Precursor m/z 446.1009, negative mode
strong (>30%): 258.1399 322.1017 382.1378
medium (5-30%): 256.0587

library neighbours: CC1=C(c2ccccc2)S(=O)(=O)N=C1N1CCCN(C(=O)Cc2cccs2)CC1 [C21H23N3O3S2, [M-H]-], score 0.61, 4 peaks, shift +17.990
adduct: [M-H]-
formula: C21H22FN3O3S2
name: 1-{4-[5-(4-FLUOROPHENYL)-4-METHYL-1,1-DIOXIDO-3-ISOTHIAZOLYL]-1,4-DIAZEPAN-1-YL}-2-(3-THIENYL)ETHANONE
smiles: c1cc(F)ccc1C1=C(C)C(N2CCCN(C(=O)Cc3ccsc3)CC2)=NS1(=O)=O
instrument: Orbitrap ID-X
collision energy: NCE 20
